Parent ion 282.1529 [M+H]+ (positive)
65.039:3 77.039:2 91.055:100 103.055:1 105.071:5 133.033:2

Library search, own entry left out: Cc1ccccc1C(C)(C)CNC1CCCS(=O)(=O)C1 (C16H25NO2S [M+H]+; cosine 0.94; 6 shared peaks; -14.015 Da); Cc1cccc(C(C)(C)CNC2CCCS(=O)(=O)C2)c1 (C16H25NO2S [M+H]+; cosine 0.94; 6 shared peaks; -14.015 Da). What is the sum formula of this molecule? C15H23NO2S. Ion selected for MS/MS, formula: C15H24NO2S+. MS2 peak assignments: 105.071 C8H9+; 91.055 C7H7+; 65.039 C5H5+. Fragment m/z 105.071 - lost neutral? C7H15NO2S. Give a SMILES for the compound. CC(C)C(NCC1CCS(=O)(=O)C1)c1ccccc1. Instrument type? Bruker timsTOF Pro 2. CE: 60 eV. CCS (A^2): 164.2.
